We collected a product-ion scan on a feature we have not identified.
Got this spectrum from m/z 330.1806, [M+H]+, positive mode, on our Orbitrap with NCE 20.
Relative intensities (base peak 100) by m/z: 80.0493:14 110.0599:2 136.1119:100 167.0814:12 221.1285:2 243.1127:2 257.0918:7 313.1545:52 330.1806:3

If [M+H]+ is correct, the neutral compound is 330.1806 - 1.0073 = 329.1733 Da.
5 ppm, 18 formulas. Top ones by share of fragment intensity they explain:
C16H25F2N3S -1.2 ppm, 90%
C12H24N7O2P +1.3 ppm, 69%
C18H23N3O3 -1.9 ppm, 100%
C11H23N9OS -4.0 ppm, 89%
Second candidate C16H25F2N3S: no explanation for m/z 167.0814. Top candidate C18H23N3O3: C8H11N2O2+.
With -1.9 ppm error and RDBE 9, C18H23N3O3 fits the fragments better than the alternatives.
Fragment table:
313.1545 C18H21N2O3+, loss of ammonia (H3N)
257.0918 C14H13N2O3+, loss of C4H11N
167.0814 C8H11N2O2+, loss of C10H13NO
136.1119 C9H14N+, loss of C9H10N2O3
80.0493 C5H6N+, loss of C13H18N2O3
Likely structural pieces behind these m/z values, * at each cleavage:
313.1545 *C(=O)c1ccc(OC)c(NC(=O)C(CC(C)C)n2cccc2)c1
257.0918 *C(=O)c1ccc(OC)c(NC(=O)C(*)n2cccc2)c1
167.0814 *Nc1cc(C(N)=O)ccc1OC
136.1119 *C(CC(C)C)n1cccc1
In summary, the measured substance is COc1ccc(C(N)=O)cc1NC(=O)C(CC(C)C)n1cccc1, of composition C18H23N3O3.
